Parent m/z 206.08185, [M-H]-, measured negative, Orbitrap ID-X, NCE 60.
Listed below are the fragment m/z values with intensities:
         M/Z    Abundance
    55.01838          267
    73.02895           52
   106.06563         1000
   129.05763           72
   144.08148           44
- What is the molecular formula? C11H13NO3
- Ion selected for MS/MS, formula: C11H12NO3-
- SMILES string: CCC(=O)Nc1c(C)cccc1C(=O)O
